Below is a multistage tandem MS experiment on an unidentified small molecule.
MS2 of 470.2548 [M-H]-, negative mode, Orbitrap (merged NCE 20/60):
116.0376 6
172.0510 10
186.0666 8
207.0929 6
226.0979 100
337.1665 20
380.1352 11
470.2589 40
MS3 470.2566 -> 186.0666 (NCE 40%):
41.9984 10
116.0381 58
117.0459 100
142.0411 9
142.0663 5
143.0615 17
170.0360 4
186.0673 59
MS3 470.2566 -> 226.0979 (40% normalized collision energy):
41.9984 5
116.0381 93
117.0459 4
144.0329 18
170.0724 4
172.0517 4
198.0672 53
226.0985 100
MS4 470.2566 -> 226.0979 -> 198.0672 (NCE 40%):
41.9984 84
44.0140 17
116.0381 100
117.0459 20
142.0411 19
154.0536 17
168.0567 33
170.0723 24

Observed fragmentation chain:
C28H32N5O2- -(C18H24N2O)-> C10H8N3O-
C28H32N5O2- -(C15H20N2O)-> C13H12N3O- -(C2H4)-> C11H8N3O-
{"formula": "C28H33N5O2", "smiles": "CC1Cc2ccccc2N1C1CCN(C(=O)C2CCCN(C(=O)c3ccc4[nH]ncc4c3)C2)CC1"}
